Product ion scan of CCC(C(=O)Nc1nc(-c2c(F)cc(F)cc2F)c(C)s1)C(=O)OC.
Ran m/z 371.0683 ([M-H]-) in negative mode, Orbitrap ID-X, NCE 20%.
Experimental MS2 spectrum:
intense: m/z 57.9754 69.0344 101.0607 319.0359 371.0686
moderate: m/z 243.0208 295.0524
